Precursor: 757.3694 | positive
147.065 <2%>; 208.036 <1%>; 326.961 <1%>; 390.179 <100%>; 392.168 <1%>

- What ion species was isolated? [2M+Na]+
- Best-fit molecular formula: C21H25N3O3
- MS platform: Bruker timsTOF Pro 2
- Collision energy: 60 eV
- Collision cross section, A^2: 277.3
